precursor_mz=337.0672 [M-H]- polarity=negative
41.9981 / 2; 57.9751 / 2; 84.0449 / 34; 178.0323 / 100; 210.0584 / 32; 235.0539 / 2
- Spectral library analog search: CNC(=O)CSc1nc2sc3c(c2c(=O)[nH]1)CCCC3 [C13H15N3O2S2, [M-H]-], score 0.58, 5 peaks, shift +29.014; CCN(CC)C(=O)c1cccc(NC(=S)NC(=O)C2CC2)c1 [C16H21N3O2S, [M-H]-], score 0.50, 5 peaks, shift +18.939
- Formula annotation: C15H18N2O3S2
- Note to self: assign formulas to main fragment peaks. 210.0584 C10H12NO2S-; 178.0323 C9H8NOS-; 84.0449 C4H6NO-
- rdbe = 8
- SMILES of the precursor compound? COC(=O)c1c(NC(=S)NC(=O)C2CC2)sc2c1CCCC2
- Instrument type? Orbitrap ID-X
- Collision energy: NCE 30%
